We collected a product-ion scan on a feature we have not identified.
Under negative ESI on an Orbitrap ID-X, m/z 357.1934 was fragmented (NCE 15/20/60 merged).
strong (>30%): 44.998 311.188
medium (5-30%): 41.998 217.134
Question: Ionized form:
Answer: [M+HCOO]-
Question: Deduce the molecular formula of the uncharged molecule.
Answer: C18H24N4O
Question: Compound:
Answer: 3-[(3-methyl-1H-pyrazol-4-yl)methyl]-1-(4-phenylcyclohexyl)urea
Question: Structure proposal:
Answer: C(NC(=O)NC1CCC(c2ccccc2)CC1)c1cn[nH]c1C
